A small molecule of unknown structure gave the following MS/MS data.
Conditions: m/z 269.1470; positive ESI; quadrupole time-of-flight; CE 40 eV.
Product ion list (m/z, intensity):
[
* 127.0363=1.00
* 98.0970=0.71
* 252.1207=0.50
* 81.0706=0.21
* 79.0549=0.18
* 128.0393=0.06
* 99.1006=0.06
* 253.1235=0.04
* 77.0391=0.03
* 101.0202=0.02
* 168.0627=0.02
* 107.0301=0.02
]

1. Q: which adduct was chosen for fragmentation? [M+H]+
2. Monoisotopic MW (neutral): 268.1387
3. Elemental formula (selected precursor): C14H19F2N2O+
4. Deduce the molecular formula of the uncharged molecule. C14H18F2N2O
5. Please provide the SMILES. NCC1CCCCN1C(=O)Cc1ccc(F)c(F)c1
